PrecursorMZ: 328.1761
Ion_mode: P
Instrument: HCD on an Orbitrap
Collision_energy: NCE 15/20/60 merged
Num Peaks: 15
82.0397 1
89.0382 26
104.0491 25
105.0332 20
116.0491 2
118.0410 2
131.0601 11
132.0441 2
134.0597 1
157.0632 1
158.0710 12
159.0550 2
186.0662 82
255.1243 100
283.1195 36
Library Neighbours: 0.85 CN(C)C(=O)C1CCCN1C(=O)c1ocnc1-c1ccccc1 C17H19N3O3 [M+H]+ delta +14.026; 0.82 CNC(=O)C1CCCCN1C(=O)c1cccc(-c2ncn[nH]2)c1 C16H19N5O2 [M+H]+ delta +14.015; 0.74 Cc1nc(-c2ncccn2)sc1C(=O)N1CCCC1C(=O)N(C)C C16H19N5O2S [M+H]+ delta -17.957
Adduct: [M+H]+
Neutral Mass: 327.1695
Candidate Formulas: C14H25ClF3N3 (-0.3 ppm), C16H25NO6 (+1.9 ppm), C17H21N5O2 (-2.1 ppm), C9H23ClFN9O (-3.0 ppm); 14 CHNOPSFCl formulas within 5 ppm
Formula: C17H21N5O2
Fragments: 283.1195 C15H15N4O2+; 255.1243 C14H15N4O+; 186.0662 C10H8N3O+; 158.0710 C9H8N3+; 105.0332 C7H5O+; 104.0491 C7H6N+; 89.0382 C7H5+
Diagnostic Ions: 105.0332 = benzoyl
Groups: amide; benzene ring; pyrrolidine
Smiles: n1(Cc2ccc(C(=O)N3CCCC3C(=O)N(C)C)cc2)cncn1
